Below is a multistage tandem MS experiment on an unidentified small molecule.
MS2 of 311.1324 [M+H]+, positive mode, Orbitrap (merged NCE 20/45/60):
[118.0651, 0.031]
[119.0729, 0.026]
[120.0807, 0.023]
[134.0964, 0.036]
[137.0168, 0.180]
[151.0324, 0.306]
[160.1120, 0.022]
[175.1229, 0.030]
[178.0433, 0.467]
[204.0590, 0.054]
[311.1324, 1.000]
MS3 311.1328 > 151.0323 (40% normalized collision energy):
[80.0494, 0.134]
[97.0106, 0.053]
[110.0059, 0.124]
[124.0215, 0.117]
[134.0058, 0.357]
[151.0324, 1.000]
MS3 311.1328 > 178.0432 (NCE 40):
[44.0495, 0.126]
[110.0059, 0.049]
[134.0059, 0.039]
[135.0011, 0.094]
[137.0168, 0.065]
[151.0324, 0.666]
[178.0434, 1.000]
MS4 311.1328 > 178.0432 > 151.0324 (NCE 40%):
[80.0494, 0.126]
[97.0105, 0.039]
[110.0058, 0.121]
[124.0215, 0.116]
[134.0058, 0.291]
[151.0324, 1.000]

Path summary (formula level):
C17H19N4S+ -(C9H11N)-> C8H8N3S+ -(CHN)-> C7H7N2S+
FORMULA: C17H18N4S
NAME: 1-(3-methylphenyl)-4-{thieno[3,2-d]pyrimidin-4-yl}piperazine
SMILES: Cc1cccc(N2CCN(c3ncnc4ccsc34)CC2)c1
